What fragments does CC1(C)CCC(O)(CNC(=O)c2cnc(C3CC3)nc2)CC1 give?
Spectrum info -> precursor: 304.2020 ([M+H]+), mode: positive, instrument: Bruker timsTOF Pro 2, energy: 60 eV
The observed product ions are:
+++ over 30% | 121.0764 [C7H9N2+]; 119.0608 [C7H7N2+]; 120.0685 [C7H8N2+]; 81.0708 [C6H9+]; 82.0296 [C4H4NO+]; 79.0550 [C6H7+]; 81.0455 [C4H5N2+]; 94.0653 [C6H8N+]; 91.0550 [C7H7+]; 77.0397; 82.0658 [C5H8N+]; 137.0715; 80.0502 [C5H6N+]; 164.0828 [C8H10N3O+]; 149.0715 [C8H9N2O+]; 176.0827 [C9H10N3O+]
++ 5 to 30% | 146.0719 [C8H8N3+]; 68.0506 [C4H6N+]; 93.0450 [C5H5N2+]; 70.0298 [C3H4NO+]
CCS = 186.6
